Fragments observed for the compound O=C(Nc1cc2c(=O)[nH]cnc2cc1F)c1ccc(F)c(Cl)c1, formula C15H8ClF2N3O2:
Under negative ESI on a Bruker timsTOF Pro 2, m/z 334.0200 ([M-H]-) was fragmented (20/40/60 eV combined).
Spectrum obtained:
[131.0244, 3]
[157.0278, 6]
[177.0345, 4]
[223.0315, 4]
[258.0316, 7] "C15H4N3O2-"
[271.0090, 9]
[278.0379, 100] "C15H5FN3O2-"
[314.0144, 98] "C15H6ClFN3O2-"
[334.0207, 84] "C15H7ClF2N3O2-"
